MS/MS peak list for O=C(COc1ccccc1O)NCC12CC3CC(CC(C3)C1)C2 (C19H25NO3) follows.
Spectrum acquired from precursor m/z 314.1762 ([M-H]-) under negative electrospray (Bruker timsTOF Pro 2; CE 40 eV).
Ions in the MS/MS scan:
[(81.0350 10.7) [C5H5O-]|(108.0218 100.0) [C6H4O2-]|(123.0453 30.6) [C7H7O2-]|(149.0250 39.9) [C8H5O3-]|(188.1449 5.7) [C13H18N-]|(206.1550 5.1) [C13H20NO-]|(256.1714 6.5) [C17H22NO-]|(314.1775 14.7) [C19H24NO3-]]
CCS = 178.0
